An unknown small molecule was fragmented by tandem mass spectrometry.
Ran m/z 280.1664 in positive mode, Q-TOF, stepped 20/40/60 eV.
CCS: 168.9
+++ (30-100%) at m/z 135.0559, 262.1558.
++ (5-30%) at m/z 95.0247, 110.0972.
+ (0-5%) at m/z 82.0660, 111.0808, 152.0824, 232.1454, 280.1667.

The [M+H]+ assignment implies a neutral mass of 280.1664 - 1.0073 = 279.1591 Da.
Q: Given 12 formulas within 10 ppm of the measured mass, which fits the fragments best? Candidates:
C12H26NO4P -2.9 ppm, 100%
C14H21N3O3 +3.0 ppm, 100%
C13H26ClNO3 -3.6 ppm, 92%
C12H18FN7 -5.9 ppm, 78%
Fragment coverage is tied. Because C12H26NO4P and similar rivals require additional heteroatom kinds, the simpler C14H21N3O3 is chosen (+3.0 ppm; RDBE 6).
Interpreting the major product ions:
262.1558 C14H20N3O2+, loss of water (H2O)
152.0824 C7H10N3O+, loss of C7H12O2
135.0559 C7H7N2O+, loss of C7H15NO2
111.0808 C7H11O+, loss of C7H11N3O2
110.0972 C7H12N+, loss of C7H10N2O3
95.0247 C4H3N2O+, loss of C10H19NO2
82.0660 C5H8N+, loss of C9H14N2O3
For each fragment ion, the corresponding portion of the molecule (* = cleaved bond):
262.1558 *C1(CCNC(=O)c2cnn(C3CC3)c2)CCCOC1
152.0824 *NC(=O)c1cnn(C2CC2)c1
135.0559 *C(=O)c1cnn(C2CC2)c1
111.0808 *CCC1(*)CCCOC1
The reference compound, O=C(NCCC1(O)CCCOC1)c1cnn(C2CC2)c1, has the formula C14H21N3O3.
